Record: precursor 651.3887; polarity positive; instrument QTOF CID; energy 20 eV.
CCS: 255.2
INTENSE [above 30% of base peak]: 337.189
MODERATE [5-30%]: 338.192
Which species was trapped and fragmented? [2M+Na]+. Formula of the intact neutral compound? C19H26N2O2.
